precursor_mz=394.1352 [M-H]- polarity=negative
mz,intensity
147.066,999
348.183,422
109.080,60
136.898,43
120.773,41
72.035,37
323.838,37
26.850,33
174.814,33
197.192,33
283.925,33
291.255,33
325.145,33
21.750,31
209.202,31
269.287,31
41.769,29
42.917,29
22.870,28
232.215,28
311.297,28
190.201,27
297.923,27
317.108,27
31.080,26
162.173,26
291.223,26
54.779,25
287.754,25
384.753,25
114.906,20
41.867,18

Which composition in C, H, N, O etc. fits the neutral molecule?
C17H22FN5O3S
Parent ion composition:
C17H21FN5O3S-
Compound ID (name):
N-{1-[1-(2-fluorophenyl)-5-propyl-1H-1,2,4-triazole-3-carbonyl]pyrrolidin-3-yl}methanesulfonamide
Suggested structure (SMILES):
CCCc1nc(C(=O)N2CCC(NS(C)(=O)=O)C2)nn1-c1ccccc1F
Instrument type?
Bruker timsTOF Pro 2
Which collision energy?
40 eV
CCS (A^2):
201.7
